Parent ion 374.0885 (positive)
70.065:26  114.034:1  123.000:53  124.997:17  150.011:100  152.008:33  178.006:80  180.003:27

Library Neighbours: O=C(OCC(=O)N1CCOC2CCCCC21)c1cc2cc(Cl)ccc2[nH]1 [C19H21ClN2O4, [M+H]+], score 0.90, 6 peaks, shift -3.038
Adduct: [M+H]+
Candidate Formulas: C13H25Cl2N3OS2 (-1.0 ppm), C16H15ClF3N3O2 (+2.0 ppm), C14H19F4NO2S2 (+5.1 ppm), C12H20ClNO10 (+9.8 ppm), C20H9F2N5O (+9.9 ppm); 137 CHNOPSFCl formulas within 10 ppm
Formula: C16H15ClF3N3O2
Diagnostic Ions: 70.065 = pyrrolinium (proline/pyrrolidine immonium)
Groups: amide, benzene ring, indole, pyrrolidine, trifluoromethyl, aryl chloride
Smiles: O=C(NCC(F)(F)F)C1CCCN1C(=O)c1[nH]c2ccccc2c1Cl
Instrument: Bruker timsTOF Pro 2
Collision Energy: 60 eV
Ccs: 179.5
